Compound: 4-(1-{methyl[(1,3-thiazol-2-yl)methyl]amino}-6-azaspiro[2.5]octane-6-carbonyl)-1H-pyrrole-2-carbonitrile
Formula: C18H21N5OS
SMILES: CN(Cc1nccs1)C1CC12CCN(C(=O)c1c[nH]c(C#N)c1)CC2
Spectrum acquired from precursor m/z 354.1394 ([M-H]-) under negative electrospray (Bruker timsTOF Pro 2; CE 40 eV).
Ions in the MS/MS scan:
214.099 (100, C12H12N3O-), 200.083 (17, C11H10N3O-), 241.110 (12, C13H13N4O-), 255.126 (11, C14H15N4O-), 118.017 (11), 354.142 (9, C18H20N5OS-), 90.023 (7, C5H2N2-), 146.036 (5, C7H4N3O-), 160.052 (3, C8H6N3O-)
CCS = 195.3
